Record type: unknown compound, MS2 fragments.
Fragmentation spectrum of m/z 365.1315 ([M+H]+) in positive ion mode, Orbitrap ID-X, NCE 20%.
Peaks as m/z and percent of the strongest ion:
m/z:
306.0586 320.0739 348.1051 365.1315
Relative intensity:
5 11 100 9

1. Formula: C21H20N2O2S
2. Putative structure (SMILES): Cc1cc(O)c(-c2ccc(C(C)CN)cc2)c2c1[nH]c(=O)c1sccc12
